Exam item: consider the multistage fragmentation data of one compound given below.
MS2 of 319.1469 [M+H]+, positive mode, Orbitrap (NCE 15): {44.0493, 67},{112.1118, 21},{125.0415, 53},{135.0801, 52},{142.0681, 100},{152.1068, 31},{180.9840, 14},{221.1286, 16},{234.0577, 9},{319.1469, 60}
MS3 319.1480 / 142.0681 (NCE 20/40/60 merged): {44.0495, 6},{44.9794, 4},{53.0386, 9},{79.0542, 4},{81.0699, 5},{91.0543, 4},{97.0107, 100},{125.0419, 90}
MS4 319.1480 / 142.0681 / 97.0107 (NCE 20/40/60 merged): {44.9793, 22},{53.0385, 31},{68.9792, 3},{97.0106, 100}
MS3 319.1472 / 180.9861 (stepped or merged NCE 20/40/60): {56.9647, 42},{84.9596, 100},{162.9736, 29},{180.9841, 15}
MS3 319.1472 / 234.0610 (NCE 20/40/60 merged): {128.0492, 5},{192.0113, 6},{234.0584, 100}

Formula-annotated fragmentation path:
C17H23N2O2S+, minus C10H11NO2 gives C7H12NS+, minus C2H7N gives C5H5S+
formula: C17H22N2O2S
smiles: COc1ccc(CCNC(=O)NC(C)Cc2cccs2)cc1
